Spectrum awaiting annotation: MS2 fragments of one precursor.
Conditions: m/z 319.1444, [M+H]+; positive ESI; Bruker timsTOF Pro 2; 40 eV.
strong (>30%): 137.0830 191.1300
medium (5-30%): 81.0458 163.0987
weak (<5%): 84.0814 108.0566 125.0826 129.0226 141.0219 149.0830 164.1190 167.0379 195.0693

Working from [M+H]+: M = 319.1444 - 1.0073 = 318.1371 Da.
Neutral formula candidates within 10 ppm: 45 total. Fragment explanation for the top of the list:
C20H18N2O2 +0.9 ppm, 100%
C13H18N8S -1.2 ppm, 100%
C10H16F2N8O2 +2.2 ppm, 100%
C17H19FN2O3 -2.7 ppm, 100%
C15H19ClN6 +3.6 ppm, 100%
Product-ion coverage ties C15H19ClN6 with C20H18N2O2; formula assigned as C15H19ClN6 (+3.6 ppm, RDBE 9).
Subformula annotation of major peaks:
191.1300 C10H15N4+, loss of C5H5ClN2
149.0830 C7H9N4+, loss of C8H11ClN2
141.0219 C6H6ClN2+, loss of C9H14N4
137.0830 C6H9N4+, loss of C9H11ClN2
81.0458 C4H5N2+, loss of C11H15ClN4
Formula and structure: C15H19ClN6; CNc1cc(N2CCCC2CNc2ncccc2Cl)ncn1
